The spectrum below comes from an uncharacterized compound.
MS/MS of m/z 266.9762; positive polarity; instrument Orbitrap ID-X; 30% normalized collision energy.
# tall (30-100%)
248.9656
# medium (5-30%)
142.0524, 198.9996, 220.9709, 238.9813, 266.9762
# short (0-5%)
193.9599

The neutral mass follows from [M+H]+ as 266.9762 - 1.0073 = 265.9689 Da.
Allowing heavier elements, C10H7BrN2O2 fits at -0.6 ppm (RDBE 8).
Reading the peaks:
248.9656 C10H6BrN2O+, loss of water (H2O)
238.9813 C9H8BrN2O+, loss of carbon monoxide (CO)
220.9709 C9H6BrN2+, loss of formic acid (or H2O + CO) (CH2O2)
142.0524 C9H6N2+, loss of CH2BrO2
The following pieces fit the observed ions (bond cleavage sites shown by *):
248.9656 *C(=O)c1cccc(-n2cc(Br)cn2)c1
220.9709 *c1cccc(-n2cc(Br)cn2)c1
142.0524 *c1cccc(-n2cc(*)cn2)c1
Formula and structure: C10H7BrN2O2; O=C(O)c1cccc(-n2cc(Br)cn2)c1
